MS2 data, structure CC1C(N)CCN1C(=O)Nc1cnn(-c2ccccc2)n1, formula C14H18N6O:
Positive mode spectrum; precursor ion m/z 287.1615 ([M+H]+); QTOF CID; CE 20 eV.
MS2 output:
84.081 (32, C5H10N+), 101.108 (100, C5H13N2+), 127.087 (37, C6H11N2O+), 187.062 (16, C9H7N4O+)
Collision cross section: 171.5
